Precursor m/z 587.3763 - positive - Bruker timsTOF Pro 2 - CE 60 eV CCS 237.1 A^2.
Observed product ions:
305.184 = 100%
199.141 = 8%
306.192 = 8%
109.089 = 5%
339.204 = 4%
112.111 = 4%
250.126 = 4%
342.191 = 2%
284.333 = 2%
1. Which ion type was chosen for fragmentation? [2M+Na]+
2. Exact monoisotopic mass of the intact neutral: 282.1943
3. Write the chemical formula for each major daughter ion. 305.184 C15H26N2NaO3+; 112.111 C7H14N+; 109.089 C7H11N+
4. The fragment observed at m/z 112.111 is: C7H14N+
5. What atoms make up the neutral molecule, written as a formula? C15H26N2O3
6. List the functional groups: amide; piperidine
7. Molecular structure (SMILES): CC(C)(C)C(=O)N1CCC(NC(=O)C2CCOC2)CC1
